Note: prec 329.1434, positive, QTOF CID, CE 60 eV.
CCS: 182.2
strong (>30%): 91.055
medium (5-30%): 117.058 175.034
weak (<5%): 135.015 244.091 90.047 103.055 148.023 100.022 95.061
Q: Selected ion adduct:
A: [M+H]+
Q: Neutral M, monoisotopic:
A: 328.1358
Q: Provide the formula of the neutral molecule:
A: C17H20N4OS
Q: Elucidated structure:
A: O=C(NC1CC1)C1CCCN1c1nnc(Cc2ccccc2)s1
